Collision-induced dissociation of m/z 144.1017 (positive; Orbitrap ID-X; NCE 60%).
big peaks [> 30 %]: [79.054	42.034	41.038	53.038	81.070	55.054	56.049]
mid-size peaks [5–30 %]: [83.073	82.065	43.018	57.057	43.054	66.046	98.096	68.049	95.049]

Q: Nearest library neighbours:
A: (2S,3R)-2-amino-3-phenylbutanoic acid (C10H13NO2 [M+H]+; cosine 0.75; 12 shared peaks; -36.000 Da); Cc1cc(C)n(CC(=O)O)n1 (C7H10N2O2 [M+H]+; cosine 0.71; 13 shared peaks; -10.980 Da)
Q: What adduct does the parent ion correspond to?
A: [M+H]+
Q: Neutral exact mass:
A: 143.0946
Q: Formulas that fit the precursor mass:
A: C7H13NO2 (-1.4 ppm)
Q: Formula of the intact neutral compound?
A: C7H13NO2
Q: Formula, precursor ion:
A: C7H14NO2+
Q: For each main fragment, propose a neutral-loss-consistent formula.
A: 79.054 C6H7+; 42.034 C2H4N+; 41.038 C3H5+
Q: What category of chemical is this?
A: Organic acids and derivatives > Carboxylic acids and derivatives
Q: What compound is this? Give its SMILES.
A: C1CC1C(C)C(N)C(=O)O
Q: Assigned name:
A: C7H13NO2
Q: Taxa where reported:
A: Amanita castanopsidis
